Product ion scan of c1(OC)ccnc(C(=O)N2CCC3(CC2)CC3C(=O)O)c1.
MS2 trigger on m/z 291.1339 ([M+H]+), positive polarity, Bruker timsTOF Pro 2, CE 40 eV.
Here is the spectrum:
(165.0662,9) (153.0664,2) (136.0397,18) (121.0649,4) (108.0446,100) (93.0701,4) (93.0212,4) (91.0543,3) (77.0387,3).
